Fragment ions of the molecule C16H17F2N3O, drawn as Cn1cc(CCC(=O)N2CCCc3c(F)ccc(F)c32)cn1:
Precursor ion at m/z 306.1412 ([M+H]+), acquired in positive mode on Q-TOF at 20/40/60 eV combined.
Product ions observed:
strong (>30%): 95.061 306.142
medium (5-30%): 137.072 142.047 170.078
weak (<5%): 109.077
